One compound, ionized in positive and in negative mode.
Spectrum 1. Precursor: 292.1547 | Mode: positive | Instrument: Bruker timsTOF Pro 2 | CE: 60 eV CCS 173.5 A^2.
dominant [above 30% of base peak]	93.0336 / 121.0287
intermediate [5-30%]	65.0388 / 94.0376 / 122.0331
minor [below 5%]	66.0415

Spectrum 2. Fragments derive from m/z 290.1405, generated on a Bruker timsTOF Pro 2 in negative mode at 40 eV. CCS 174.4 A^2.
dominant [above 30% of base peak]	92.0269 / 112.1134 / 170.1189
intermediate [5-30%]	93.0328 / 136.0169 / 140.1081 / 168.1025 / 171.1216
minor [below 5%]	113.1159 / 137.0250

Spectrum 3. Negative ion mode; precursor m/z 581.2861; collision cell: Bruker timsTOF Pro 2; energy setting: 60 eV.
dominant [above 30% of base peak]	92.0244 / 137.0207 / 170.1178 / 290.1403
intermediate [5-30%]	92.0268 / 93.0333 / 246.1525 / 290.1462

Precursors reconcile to 291.1474 from 292.1547 as [M+H]+; 291.1478 from 290.1405 as [M-H]-; 291.1467 from 581.2861 as [2M-H]-.
1. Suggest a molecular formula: C16H21NO4
2. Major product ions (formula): from the [2M-H]- precursor, 290.1403 C16H20NO4-; 170.1178 C9H16NO2-; 93.0333 C6H5O-; 92.0268 C6H4O-
3. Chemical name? [(2-methylcyclohexyl)carbamoyl]methyl 4-hydroxybenzoate
4. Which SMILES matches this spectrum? CC1CCCCC1NC(=O)COC(=O)c1ccc(O)cc1
